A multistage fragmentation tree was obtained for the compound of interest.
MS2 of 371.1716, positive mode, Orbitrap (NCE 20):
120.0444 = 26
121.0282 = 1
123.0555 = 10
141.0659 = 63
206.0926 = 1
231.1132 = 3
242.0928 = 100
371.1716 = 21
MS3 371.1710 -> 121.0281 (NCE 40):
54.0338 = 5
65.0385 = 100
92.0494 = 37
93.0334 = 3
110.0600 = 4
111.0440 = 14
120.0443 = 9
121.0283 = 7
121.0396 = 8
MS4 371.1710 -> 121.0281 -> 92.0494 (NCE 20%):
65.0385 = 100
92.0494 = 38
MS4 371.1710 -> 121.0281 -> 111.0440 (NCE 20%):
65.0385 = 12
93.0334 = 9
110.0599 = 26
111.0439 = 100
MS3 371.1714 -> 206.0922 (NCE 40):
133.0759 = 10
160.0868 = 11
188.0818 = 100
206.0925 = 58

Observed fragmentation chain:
C19H23N4O4+ -(C12H18N4O2)-> C7H5O2+
Adduct: [M+H]+
Formula: C19H22N4O4
Smiles: Cc1cc(C(=O)Nc2ccc(C(=O)N3CCC(C(=O)O)CC3)cc2)nn1C
